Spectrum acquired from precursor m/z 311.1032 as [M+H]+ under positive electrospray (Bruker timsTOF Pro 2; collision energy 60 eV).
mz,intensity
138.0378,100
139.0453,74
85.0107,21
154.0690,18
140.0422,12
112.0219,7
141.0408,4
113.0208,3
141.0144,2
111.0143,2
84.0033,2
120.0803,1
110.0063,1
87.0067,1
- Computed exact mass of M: 310.0951
- Which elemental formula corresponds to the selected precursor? C15H17F2N2OS+
- Peak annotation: 154.0690 C8H12NS+, 139.0453 C7H9NS+, 112.0219 C5H6NS+
- Predicted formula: C15H16F2N2OS
- Unsaturation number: 8
- What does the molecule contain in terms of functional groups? amide; benzene ring; thiazole; aryl fluoride
- Annotated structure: CC(C)c1nc(C(C)NC(=O)c2cccc(F)c2F)cs1
